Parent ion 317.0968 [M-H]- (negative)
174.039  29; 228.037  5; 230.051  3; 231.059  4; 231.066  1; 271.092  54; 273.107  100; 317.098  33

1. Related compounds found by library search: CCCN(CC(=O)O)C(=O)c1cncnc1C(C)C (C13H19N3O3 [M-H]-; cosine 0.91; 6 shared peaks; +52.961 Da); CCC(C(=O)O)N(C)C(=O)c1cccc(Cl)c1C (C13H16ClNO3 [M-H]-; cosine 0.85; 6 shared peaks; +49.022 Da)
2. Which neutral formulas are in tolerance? C16H18N2O3S (+0.8 ppm), C13H16F2N2O5 (+4.2 ppm), C9H23N2O6PS (+8.3 ppm); 65 CHNOPSFCl formulas within 10 ppm
3. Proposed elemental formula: C16H18N2O3S
4. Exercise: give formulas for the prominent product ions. 273.107 C15H17N2OS-, 271.092 C15H15N2OS-, 231.059 C12H11N2OS-, 228.037 C12H8N2OS-, 174.039 C10H8NS-
5. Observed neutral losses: CO2 (carbon dioxide) to 273.107; CH2O2 (formic acid (or H2O + CO)) to 271.092
6. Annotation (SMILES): CCCN(CC(=O)O)C(=O)c1cccc(-c2nc(C)cs2)c1
7. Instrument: Bruker timsTOF Pro 2
8. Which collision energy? 20 eV
9. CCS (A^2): 182.3
